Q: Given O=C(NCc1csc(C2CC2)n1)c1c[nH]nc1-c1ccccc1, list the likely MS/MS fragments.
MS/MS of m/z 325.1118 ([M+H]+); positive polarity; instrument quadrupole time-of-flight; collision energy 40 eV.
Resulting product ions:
  70.9951=3
  116.0504=4
  138.0380=46
  144.0455=12
  155.0645=3
  171.0561=100
Collision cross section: 178.3
